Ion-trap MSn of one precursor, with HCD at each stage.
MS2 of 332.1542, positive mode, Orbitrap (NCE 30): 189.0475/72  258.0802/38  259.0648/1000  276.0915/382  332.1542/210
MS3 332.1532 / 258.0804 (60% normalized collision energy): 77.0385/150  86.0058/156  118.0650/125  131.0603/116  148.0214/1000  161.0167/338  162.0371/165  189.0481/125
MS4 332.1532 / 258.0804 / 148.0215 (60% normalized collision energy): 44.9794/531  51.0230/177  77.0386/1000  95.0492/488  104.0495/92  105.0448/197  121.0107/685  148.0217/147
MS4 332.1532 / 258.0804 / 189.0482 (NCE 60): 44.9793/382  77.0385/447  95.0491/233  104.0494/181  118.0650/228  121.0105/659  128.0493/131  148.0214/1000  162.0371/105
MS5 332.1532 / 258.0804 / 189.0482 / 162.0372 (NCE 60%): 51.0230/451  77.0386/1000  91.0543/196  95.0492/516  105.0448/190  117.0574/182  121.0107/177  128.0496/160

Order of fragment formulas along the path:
C16H22N5OS+, minus C4H10O gives C12H12N5S+
Which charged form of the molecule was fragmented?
[M+H]+
What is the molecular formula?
C16H21N5OS
Output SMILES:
CC(C)(C)NC(=O)CSc1nnc2n1CCN2c1ccccc1
